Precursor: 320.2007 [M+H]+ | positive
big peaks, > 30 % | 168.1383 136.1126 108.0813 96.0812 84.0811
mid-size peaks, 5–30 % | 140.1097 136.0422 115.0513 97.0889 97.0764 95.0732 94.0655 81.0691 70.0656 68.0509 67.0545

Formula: C14H29N3O3S. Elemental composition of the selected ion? C14H30N3O3S+. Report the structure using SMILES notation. CCS(=O)(=O)NCCNC1CCCC1N1CCC(OC)C1. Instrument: Bruker timsTOF Pro 2. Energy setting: 60 eV. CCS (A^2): 168.2.
